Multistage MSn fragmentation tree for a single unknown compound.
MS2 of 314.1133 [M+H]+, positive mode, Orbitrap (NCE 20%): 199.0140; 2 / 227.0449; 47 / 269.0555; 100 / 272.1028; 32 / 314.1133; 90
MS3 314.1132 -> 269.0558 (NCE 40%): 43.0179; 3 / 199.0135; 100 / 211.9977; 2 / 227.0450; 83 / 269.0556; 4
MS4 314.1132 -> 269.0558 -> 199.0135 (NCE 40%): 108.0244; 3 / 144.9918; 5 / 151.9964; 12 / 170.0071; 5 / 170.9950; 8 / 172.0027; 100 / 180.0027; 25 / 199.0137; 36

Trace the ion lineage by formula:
C14H18F2N3OS+ -(C2H7N)-> C12H11F2N2OS+ -(C4H6O)-> C8H5F2N2S+
{"formula": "C14H17F2N3OS", "smiles": "CC(=O)N(CCCN(C)C)c1nc2c(F)cc(F)cc2s1"}
